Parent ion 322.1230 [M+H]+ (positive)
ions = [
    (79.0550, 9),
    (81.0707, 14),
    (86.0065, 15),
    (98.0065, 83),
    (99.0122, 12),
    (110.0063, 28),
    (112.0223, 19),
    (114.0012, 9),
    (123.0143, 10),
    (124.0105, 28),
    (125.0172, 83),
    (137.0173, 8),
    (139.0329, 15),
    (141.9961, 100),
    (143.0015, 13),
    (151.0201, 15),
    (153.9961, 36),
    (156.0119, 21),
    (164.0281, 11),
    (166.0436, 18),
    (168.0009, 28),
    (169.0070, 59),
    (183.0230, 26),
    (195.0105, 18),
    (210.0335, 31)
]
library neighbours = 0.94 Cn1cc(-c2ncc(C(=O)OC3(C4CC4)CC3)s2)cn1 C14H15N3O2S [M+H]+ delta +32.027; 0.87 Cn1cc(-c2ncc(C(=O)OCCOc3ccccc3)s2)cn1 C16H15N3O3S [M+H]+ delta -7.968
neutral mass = 321.1147
candidate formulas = C15H19N3O3S (+3.1 ppm), C13H16FN7S (-4.6 ppm), C7H15F4N7O3 (-4.8 ppm), C14H22Cl2FN3 (-5.5 ppm), C20H19NOS (-9.4 ppm); 52 CHNOPSFCl formulas within 10 ppm
formula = C15H19N3O3S
fragments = 210.0335 C8H8N3O2S+; 153.9961 C6H4NO2S+; 141.9961 C5H4NO2S+; 110.0063 C5H4NS+; 98.0065 C4H4NS+
smiles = Cn1cc(-c2ncc(C(=O)OC3CCCCC3OC)s2)cn1
instrument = Bruker timsTOF Pro 2
collision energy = 60 eV
ccs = 181.6
